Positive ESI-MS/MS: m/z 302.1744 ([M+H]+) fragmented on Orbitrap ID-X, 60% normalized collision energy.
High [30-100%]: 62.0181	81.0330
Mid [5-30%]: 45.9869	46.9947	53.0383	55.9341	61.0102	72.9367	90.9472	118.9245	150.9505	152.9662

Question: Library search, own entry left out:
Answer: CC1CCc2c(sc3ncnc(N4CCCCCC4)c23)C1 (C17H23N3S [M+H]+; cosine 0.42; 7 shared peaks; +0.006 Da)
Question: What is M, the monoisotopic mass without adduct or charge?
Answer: 301.1678
Question: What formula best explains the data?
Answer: C18H23NO3
Question: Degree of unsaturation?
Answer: 8
